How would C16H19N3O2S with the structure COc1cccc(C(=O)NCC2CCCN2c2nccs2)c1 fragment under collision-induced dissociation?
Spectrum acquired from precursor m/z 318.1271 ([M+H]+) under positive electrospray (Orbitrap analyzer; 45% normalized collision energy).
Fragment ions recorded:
abundant [over 30%]: [113.017 [C4H5N2S+] 135.044 [C8H7O2+] 167.064 [C8H11N2S+]]
less abundant [5 to 30%]: [318.128 [C16H20N3O2S+]]
low abundance [up to 5%]: [107.049 [C7H7O+] 125.059 139.032 [C6H7N2S+]]
